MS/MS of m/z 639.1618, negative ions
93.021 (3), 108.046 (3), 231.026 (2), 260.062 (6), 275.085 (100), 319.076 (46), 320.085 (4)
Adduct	[2M-H]-
Neutral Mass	320.0831
Formula	C15H16N2O4S
Smiles	CCC(NC(=O)c1cc(OC)cc(C(=O)O)n1)c1cccs1
Instrument	Bruker timsTOF Pro 2
Collision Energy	20/40/60 eV combined
